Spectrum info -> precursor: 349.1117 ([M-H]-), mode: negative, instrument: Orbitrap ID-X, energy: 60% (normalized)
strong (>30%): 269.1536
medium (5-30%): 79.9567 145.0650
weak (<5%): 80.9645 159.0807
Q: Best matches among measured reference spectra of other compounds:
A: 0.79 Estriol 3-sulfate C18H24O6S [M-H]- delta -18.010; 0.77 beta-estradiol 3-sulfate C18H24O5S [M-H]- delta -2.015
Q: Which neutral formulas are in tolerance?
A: C10H24ClFN4O4S (-0.3 ppm), C18H22O5S (+0.5 ppm), C11H22N6O3S2 (-1.4 ppm), C19H24ClO2P (-3.6 ppm), C20H24Cl2O (-4.1 ppm); 49 CHNOPSFCl formulas within 5 ppm
Q: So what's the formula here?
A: C18H22O5S
Q: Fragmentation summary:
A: 269.1536 C18H21O2-, 80.9645 HO3S-
Q: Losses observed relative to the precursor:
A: O3S (sulfur trioxide) to 269.1536
Q: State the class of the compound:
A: Sulfated steroids
Q: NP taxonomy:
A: Terpenoids; Steroids
Q: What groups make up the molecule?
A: ketone; sulfate ester; benzene ring; steroid-type tetracycle
Q: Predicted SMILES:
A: CC12CCC3c4ccc(OS(=O)(=O)O)cc4CCC3C1CCC2=O
Q: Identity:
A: Estrone sulfate
Q: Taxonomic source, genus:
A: Homo
